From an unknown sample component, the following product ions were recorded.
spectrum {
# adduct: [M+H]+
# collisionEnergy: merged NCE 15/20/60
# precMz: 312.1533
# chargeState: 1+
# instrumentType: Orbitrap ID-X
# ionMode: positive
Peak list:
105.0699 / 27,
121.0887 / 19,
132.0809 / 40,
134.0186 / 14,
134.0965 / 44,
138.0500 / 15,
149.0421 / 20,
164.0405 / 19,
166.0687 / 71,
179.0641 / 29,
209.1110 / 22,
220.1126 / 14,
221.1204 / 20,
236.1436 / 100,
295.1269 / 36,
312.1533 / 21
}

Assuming [M+H]+, what neutral mass results? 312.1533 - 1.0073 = 311.1460 Da.
With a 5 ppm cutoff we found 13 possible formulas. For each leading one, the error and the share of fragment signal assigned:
C18H21N3S +1.3 ppm, 100%
C10H17N9O3 +1.9 ppm, 73%
C15H22FN3OS -2.4 ppm, 65%
C8H19F2N9S +2.6 ppm, 93%
C17H26ClNS -4.6 ppm, 51%
Looks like C18H21N3S is the answer: fragments fit, +1.3 ppm, RDBE 10.
Identify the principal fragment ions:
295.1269 C18H19N2S+, loss of ammonia (H3N)
236.1436 C17H18N+, loss of CH4N2S
221.1204 C16H15N+, loss of C2H7N2S
179.0641 C9H11N2S+, loss of C9H11N
166.0687 C9H12NS+, loss of C9H10N2
149.0421 C9H9S+, loss of C9H13N3
134.0965 C9H12N+, loss of C9H10N2S
132.0809 C9H10N+, loss of C9H12N2S
105.0699 C8H9+, loss of C10H13N3S
Observed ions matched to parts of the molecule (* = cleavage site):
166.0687 *C(=S)N(*)c1ccc(C)c(C)c1
105.0699 *c1ccc(C)c(C)c1
All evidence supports C18H21N3S with the connectivity CCC1(c2ccccc2)NC(=S)N(c2ccc(C)c(C)c2)N1.
